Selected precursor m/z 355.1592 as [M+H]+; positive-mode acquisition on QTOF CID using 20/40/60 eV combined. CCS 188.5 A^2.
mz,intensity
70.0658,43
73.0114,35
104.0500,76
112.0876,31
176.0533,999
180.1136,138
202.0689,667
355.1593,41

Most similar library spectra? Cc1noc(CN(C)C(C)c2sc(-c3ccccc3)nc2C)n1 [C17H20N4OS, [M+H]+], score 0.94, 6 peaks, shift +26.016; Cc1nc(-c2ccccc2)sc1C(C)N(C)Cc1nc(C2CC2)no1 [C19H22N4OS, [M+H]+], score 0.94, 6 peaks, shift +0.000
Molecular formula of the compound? C19H22N4OS
Annotated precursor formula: C19H23N4OS+
Can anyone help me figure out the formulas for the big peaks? 202.0689 C12H12NS+; 180.1136 C9H14N3O+; 176.0533 C10H10NS+
Total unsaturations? 11
Enter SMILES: Cc1nc(-c2ccccc2)sc1C(C)N(C)Cc1noc(C2CC2)n1
